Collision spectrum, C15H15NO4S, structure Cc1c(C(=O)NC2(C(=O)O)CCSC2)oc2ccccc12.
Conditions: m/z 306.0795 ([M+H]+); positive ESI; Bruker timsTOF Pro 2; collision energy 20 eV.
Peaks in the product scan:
|| MZ || height [%] ||
|| 102.038 || 7 ||
|| 159.045 || 100 ||
|| 260.074 || 40 ||
|| 306.080 || 11 ||
